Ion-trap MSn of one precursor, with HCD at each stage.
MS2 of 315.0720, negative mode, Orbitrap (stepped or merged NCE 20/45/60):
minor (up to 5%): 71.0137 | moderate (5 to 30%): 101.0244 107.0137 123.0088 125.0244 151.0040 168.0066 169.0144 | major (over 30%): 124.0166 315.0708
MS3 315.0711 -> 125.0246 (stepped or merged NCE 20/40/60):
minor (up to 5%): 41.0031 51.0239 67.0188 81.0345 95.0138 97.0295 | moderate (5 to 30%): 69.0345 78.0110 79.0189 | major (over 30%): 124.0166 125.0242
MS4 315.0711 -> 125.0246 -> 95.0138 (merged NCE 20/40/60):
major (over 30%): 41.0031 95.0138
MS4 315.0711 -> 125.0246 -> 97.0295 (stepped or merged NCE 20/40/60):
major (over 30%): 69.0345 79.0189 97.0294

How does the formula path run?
C13H15O9- -(C7H10O6)-> C6H5O3- -(CH2O)-> C5H3O2-
C13H15O9- -(C7H10O6)-> C6H5O3- -(CO)-> C5H5O2-
Adduct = [M-H]-
Formula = C13H16O9
Smiles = O=C(OC1COC(CO)C(O)C1O)c1cc(O)c(O)c(O)c1
Name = Ginnalin C
